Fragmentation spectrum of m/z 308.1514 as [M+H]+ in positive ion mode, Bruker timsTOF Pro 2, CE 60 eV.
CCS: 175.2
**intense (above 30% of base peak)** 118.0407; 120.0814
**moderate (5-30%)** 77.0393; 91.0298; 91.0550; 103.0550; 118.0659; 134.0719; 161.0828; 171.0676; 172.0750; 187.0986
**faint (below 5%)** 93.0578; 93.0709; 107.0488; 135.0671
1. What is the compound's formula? C17H17N5O
2. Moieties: lactam; aniline nitrogen; benzene ring; pyrimidine
3. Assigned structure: CC1CC(Nc2ncnc3[nH]ccc23)C(=O)N1c1ccccc1
